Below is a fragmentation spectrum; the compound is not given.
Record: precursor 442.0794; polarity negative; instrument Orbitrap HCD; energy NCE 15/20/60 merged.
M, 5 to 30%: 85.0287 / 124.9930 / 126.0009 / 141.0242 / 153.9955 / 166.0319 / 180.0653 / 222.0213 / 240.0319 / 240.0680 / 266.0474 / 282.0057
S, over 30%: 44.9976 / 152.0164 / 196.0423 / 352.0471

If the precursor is [M+HCOO]-, then M = 442.0794 - 44.9982 = 397.0812 Da.
5 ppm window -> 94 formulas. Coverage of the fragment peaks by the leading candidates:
C14H25ClN3O2PS2 -0.6 ppm, 98%
C19H13F2N5OS +0.8 ppm, 98%
C21H17ClFN3S -1.0 ppm, 100%
C16H14F3N5O2S -2.1 ppm, 100%
C17H19NO8S -4.9 ppm, 100%
Equal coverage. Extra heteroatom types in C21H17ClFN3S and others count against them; C17H19NO8S stands (-4.9 ppm, RDBE 9).
Taking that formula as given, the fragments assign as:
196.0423 C9H10NO2S-, loss of C9H10O8
166.0319 C8H8NOS-, loss of C10H12O9
152.0164 C7H6NOS-, loss of C11H14O9
141.0242 C6H7NOS-, loss of C12H13O9
126.0009 C5H4NOS-, loss of C13H16O9
124.9930 C5H3NOS-, loss of C13H17O9
44.9976 CHO2-, loss of C17H19NO8S
Substructure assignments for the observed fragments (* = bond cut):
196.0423 *C1=C(C2CCCO2)SC2C(*)C(=O)N12
Into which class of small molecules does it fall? Amino acids, peptides, and analogues
All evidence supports C17H19NO8S with the connectivity Cc1oc(=O)oc1COC(=O)C1=C(C2CCCO2)SC2C(C(C)O)C(=O)N12.
